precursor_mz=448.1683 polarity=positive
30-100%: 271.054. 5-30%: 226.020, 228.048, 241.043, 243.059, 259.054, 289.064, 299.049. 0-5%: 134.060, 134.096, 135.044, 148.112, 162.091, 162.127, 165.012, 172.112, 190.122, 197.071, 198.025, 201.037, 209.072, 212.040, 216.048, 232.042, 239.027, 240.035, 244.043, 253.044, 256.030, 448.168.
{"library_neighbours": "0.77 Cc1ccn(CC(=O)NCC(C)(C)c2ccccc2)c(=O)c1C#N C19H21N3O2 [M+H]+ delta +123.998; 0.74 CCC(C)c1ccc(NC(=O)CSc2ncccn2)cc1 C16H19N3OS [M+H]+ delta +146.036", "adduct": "[M+H]+", "neutral_mass": "447.1617", "formula": "C25H25N3O3S", "fragments": "299.049 C15H11N2O3S+, 271.054 C14H11N2O2S+, 241.043 C13H9N2OS+", "rdbe": "15", "smiles": "CCc1cccc(CC)c1NC(=O)Cn1cnc2scc(-c3ccc(OC)cc3)c2c1=O", "instrument": "Orbitrap ID-X", "collision_energy": "45% (normalized)"}
